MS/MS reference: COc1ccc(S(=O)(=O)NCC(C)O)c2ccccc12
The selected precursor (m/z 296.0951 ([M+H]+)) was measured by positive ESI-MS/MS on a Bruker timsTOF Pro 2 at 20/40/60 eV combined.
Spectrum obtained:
m/z (Th)	114.047	127.055	130.042	142.042	145.066	157.065	173.060	221.027
int	39	43	12	29	26	100	94	57
annotation	C9H6+	C10H7+	-	C10H6O+	C10H9O+	C11H9O+	-	C11H9O3S+
CCS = 162.6
